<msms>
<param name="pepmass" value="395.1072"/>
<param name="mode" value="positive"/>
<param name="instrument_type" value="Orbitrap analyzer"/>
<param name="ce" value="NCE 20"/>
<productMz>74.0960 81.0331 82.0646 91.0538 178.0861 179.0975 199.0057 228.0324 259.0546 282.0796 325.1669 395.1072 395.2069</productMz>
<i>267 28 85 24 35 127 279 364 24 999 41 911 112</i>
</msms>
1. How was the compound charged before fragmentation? [M+H]+
2. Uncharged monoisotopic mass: 394.0999
3. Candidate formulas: C18H19FN2O5S (+0.1 ppm), C16H21F3N2O2S2 (+0.7 ppm), C11H22ClF3N6S2 (+2.9 ppm), C11H16F2N8O4S (+4.0 ppm), C13H22N4O6S2 (+4.7 ppm); 95 CHNOPSFCl formulas within 5 ppm
4. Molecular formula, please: C18H19FN2O5S
5. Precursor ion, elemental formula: C18H20FN2O5S+
6. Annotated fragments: 282.0796 C13H16NO4S+, 228.0324 C9H10NO4S+, 199.0057 C8H7O4S+, 179.0975 C10H12FN2+, 74.0960 C4H12N+
7. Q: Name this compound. 2-{[1-(2,3-dihydro-1,4-benzodioxine-6-sulfonyl)pyrrolidin-3-yl]methoxy}-5-fluoropyridine
8. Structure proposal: C1COc2cc(S(=O)(=O)N3CCC(COc4ccc(F)cn4)C3)ccc2O1
